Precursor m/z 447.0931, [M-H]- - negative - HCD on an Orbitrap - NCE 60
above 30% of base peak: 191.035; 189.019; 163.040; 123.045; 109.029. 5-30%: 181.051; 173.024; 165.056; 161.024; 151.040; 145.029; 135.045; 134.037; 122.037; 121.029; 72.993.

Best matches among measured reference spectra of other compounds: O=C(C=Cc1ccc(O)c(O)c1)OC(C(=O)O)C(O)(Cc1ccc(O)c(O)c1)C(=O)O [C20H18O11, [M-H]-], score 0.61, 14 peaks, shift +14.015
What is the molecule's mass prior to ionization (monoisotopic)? 448.1006
Best-fit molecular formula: C21H20O11
Which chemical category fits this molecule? Cinnamic acids and derivatives / Hydroxycinnamic acids and derivatives
Identified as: Cimicifugic acid B
Write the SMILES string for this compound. COc1ccc(C=CC(=O)OC(C(=O)O)C(O)(Cc2ccc(O)c(O)c2)C(=O)O)cc1O
